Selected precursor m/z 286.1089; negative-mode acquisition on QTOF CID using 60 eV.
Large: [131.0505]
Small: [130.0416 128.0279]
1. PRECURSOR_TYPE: [M-H]-
2. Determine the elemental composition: C16H17NO4
3. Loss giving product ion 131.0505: C7H9NO3
4. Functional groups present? carboxylic acid, amide, benzene ring, furan
5. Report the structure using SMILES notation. Cc1ccc2oc(C(=O)NC3CCCC3C(=O)O)cc2c1
